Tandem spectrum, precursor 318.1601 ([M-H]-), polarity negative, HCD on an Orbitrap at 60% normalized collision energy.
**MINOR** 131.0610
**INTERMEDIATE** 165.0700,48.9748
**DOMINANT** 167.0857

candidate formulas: C12H25N5O3S (-1.4 ppm), C9H23F2N5O5 (+2.0 ppm), C20H21N3O (-3.4 ppm), C14H26ClN3O3 (+3.5 ppm), C13H26N3O4P (+4.0 ppm); 10 CHNOPSFCl formulas within 5 ppm
formula: C20H21N3O
fragments: 167.0857 C13H11-; 165.0700 C13H9-
smiles: O=C(NCCCn1ccnc1)C(c1ccccc1)c1ccccc1
